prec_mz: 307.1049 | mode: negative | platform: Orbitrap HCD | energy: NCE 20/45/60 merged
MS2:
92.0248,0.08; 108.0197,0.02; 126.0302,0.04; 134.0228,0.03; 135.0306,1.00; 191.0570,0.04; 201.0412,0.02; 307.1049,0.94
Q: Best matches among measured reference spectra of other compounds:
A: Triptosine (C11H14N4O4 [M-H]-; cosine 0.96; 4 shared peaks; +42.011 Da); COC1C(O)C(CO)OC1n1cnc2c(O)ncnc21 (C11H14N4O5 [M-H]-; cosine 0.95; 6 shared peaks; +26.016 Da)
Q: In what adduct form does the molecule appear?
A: [M-H]-
Q: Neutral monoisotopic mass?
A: 308.1121
Q: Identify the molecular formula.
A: C13H16N4O5
Q: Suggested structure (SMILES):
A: [nH]1cnc(=O)c2ncn(C3OC(CO)C4OC(C)(C)OC43)c12
Q: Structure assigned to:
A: 2',3'-O-Isopropylideneinosine
